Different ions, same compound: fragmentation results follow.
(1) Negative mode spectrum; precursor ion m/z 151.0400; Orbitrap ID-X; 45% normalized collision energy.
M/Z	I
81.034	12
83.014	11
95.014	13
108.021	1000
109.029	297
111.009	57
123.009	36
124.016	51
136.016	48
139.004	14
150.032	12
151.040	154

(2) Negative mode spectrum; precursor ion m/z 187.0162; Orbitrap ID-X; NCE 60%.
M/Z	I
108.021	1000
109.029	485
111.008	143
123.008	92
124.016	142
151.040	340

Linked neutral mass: 152.0473 from 151.0400 as [M-H]-, 152.0468 from 187.0162 as [M+Cl]-
{"formula": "C8H8O3", "fragments": "from the [M-H]- precursor, 136.016 C7H4O3-; 109.029 C6H5O2-; 108.021 C6H4O2-", "class": "Organic oxygen compounds > Organooxygen compounds > Carbonyl compounds", "smiles": "CC(=O)c1ccc(O)c(O)c1", "name": "3',4'-Dihydroxyacetophenone"}
